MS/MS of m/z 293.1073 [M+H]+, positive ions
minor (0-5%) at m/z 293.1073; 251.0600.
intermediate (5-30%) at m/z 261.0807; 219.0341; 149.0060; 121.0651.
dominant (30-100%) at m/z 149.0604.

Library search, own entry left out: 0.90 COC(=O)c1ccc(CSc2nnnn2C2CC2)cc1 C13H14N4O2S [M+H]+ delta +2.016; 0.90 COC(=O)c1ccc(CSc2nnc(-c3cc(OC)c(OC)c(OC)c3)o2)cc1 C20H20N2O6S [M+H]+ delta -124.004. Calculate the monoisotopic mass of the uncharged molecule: 292.0994. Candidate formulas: C13H16N4O2S (+2.1 ppm), C8H11F3N8O (-2.6 ppm), C9H16N4O7 (-6.4 ppm), C14H17N2O3P (+8.0 ppm); 39 CHNOPSFCl formulas within 10 ppm. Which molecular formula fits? C13H16N4O2S. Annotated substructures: ester, methoxy, thioether, benzene ring. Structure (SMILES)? COC(=O)c1ccc(CSc2nnnn2C(C)C)cc1. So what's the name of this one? methyl 4-({[1-(propan-2-yl)-1H-1,2,3,4-tetrazol-5-yl]sulfanyl}methyl)benzoate. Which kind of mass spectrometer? Bruker timsTOF Pro 2. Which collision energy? 20 eV. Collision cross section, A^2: 167.2.
